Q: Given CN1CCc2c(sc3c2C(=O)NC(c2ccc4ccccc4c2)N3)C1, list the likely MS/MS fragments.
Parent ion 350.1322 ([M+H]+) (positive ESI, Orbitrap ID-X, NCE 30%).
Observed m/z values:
- above 30% of base peak: 290.063; 307.090
- 5-30%: 152.016; 156.081
- below 5%: 44.049
